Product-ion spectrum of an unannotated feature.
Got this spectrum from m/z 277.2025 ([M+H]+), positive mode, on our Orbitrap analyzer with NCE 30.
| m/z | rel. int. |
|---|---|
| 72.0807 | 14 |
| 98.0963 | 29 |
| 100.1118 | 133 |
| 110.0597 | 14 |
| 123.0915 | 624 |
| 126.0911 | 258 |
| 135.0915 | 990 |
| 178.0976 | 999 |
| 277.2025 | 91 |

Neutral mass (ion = [M+H]+): 277.2025 - 1.0073 = 276.1952 Da.
My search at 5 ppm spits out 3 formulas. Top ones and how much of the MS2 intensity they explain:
C15H24N4O +0.8 ppm, 100%
C15H32S2 +2.5 ppm, 0%
C12H25FN4O2 -3.4 ppm, 14%
Taking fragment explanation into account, C15H24N4O ranks highest (+0.8 ppm; RDBE 6).
Assign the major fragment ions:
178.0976 C9H12N3O+, loss of C6H13N
135.0915 C8H11N2+, loss of C7H14N2O
126.0911 C7H12NO+, loss of C8H13N3
123.0915 C7H11N2+, loss of C8H14N2O
100.1118 C6H14N+, loss of C9H11N3O
Substructure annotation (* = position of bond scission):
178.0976 *C(=O)NCc1cccnc1N(C)C
135.0915 *Cc1cccnc1N(C)C
126.0911 *C(=O)N1CCCCCC1
123.0915 *c1cccnc1N(C)C
Compound: CN(C)c1ncccc1CNC(=O)N1CCCCCC1; Formula: C15H24N4O
